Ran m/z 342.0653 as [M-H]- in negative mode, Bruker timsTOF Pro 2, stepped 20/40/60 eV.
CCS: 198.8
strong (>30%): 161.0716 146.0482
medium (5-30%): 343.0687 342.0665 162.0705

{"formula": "C17H14ClN3O3", "fragments": "161.0716 C9H9N2O-", "name": "3-(3-chlorophenyl)-N-(2-methoxy-5-methylpyridin-3-yl)-1,2-oxazole-5-carboxamide", "smiles": "COc1ncc(C)cc1NC(=O)c1cc(-c2cccc(Cl)c2)no1"}
